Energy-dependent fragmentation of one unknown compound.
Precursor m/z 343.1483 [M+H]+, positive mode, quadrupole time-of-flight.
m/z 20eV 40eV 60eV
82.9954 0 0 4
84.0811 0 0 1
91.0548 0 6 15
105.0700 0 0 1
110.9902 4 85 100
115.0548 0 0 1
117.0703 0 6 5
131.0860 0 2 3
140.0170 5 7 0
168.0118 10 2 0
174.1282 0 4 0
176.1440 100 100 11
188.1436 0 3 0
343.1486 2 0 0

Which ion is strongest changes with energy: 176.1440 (C12H18N+) at the low end, 110.9902 (C5H3OS+) at the high end.
Fragments: 176.1440 C12H18N+, 168.0118 C7H6NO2S+, 110.9902 C5H3OS+, 91.0548 C7H7+
Formula: C19H22N2O2S
Smiles: O=C(NCC(=O)N1CCC(Cc2ccccc2)CC1)c1cccs1
Name: N-[2-(4-benzylpiperidin-1-yl)-2-oxoethyl]thiophene-2-carboxamide
